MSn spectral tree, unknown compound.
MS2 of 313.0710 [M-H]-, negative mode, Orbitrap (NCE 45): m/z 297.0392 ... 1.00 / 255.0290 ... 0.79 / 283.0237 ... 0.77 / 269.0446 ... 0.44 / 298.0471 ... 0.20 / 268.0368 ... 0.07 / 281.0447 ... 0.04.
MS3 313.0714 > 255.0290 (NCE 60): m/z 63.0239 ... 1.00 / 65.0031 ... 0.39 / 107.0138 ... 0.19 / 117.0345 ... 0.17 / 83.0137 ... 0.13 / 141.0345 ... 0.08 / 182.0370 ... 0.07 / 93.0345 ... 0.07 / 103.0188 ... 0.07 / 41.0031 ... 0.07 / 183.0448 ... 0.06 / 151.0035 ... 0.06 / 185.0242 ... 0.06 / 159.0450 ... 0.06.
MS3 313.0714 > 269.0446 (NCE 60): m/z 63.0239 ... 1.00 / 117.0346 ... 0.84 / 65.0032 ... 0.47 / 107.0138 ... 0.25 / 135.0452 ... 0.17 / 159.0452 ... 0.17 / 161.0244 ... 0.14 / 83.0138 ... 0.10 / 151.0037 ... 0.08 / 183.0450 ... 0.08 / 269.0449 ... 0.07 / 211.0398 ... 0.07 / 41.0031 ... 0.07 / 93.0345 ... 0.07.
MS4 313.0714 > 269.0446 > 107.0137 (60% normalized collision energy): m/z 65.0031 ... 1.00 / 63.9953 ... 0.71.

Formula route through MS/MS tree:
C17H13O6- -(C3H6O)-> C14H7O5-
C17H13O6- -(C2H4O)-> C15H9O5-
- What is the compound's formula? C17H14O6
- NPClassifier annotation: Shikimates and Phenylpropanoids / Flavonoids
- Structure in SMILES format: c1(OC)cc(-c2cc(=O)c3c(O)cc(O)cc3o2)ccc1OC
- Any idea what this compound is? 4'-METHYLCHRYSOERIOL
- What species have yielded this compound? Artemisia ludoviciana, Artemisia frigida
